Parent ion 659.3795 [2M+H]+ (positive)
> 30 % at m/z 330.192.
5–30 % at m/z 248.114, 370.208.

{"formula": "C17H23N5O2", "precursor_ion": "C34H47N10O4+", "smiles": "CC(OC1CCCCC1)C(=O)NCc1ccc(-c2nnn[nH]2)cc1", "name": "2-(cyclohexyloxy)-N-{[4-(1H-1,2,3,4-tetrazol-5-yl)phenyl]methyl}propanamide", "instrument": "Bruker timsTOF Pro 2", "collision_energy": "20 eV", "ccs": "261.6"}
